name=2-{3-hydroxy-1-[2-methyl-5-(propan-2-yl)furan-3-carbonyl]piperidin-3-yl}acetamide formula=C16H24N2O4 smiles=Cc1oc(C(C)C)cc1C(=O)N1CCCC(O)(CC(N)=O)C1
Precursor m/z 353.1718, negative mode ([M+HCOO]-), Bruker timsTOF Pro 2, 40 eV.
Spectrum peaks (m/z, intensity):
strong (>30%): 248.129 [C14H18NO3-]
medium (5-30%): 140.072 [C7H10NO2-] 177.080 [C10H11NO2-] 205.076
weak (<5%): 162.056 [C9H8NO2-] 178.089 [C10H12NO2-] 220.136 [C13H18NO2-]
CCS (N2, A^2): 184.1
